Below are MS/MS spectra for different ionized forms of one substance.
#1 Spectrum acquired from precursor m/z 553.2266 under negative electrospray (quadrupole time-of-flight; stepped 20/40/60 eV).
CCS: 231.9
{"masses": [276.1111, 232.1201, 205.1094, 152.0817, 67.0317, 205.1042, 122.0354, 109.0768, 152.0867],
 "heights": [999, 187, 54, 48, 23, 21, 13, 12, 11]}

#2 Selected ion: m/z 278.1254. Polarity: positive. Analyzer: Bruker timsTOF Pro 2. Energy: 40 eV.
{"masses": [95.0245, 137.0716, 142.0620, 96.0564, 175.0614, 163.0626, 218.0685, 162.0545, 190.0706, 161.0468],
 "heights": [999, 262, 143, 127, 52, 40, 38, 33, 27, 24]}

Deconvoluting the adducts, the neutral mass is 277.1169 from 553.2266 as [2M-H]-, 277.1181 from 278.1254 as [M+H]+.
1. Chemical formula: C12H15N5O3
2. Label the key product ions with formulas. from the [2M-H]- precursor, 276.1111 C12H14N5O3-; 232.1201 C11H14N5O-; 152.0817 C7H10N3O-
3. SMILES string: CCCn1nccc1C(=O)Nc1cnn(CC(=O)O)c1
